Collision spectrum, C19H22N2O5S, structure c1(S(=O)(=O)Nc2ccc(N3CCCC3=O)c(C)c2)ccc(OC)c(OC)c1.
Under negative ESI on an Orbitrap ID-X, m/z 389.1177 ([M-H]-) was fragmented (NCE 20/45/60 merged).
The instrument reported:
# M/Z,Relative (%),Ion
389.1178,100,C19H21N2O5S-
373.0866,9,C18H17N2O5S-
359.0713,8,C17H15N2O5S-
310.1321,33,
309.1246,10,
295.1087,62,
267.1138,11,
210.0555,11,
